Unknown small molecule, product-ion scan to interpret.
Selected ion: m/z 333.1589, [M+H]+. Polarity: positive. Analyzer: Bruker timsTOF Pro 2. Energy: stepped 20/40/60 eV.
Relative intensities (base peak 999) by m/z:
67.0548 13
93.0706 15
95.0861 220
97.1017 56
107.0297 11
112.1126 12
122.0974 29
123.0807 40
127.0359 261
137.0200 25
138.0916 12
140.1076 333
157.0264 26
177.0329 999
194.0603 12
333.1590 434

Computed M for [M+H]+: 333.1589 - 1.0073 = 332.1516
formula_candidates=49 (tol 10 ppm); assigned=C16H20F4N2O; error=+1.3 ppm; rdbe=6
Key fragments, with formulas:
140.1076 C8H14NO+, loss of C8H7F4N
127.0359 C7H5F2+, loss of C9H16F2N2O
123.0807 C8H11O+, loss of C8H10F4N2
97.1017 C7H13+, loss of C9H8F4N2O
95.0861 C7H11+, loss of C9H10F4N2O
Pretty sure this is NC(=O)C1CCC(CNCc2ccc(F)c(C(F)(F)F)c2)CC1 - formula checks out as C16H20F4N2O.
